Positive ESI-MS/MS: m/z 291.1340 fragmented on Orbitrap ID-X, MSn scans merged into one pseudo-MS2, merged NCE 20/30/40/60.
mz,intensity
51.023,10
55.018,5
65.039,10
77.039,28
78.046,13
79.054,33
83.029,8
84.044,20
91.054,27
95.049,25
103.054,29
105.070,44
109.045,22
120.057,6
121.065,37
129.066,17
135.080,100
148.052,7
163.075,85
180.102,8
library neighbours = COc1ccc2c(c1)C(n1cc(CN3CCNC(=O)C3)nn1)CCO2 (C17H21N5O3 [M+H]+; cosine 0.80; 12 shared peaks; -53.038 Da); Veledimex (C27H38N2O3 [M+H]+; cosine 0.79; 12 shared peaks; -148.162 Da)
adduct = [M+H]+
formula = C15H18N2O4
fragments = 163.075 C10H11O2+; 135.080 C9H11O+; 121.065 C8H9O+; 105.070 C8H9+; 79.054 C6H7+
rdbe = 8
groups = amide; imide; methoxy; benzene ring
smiles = C1(=O)NC(=O)CCC1NC(=O)CCc1cccc(OC)c1
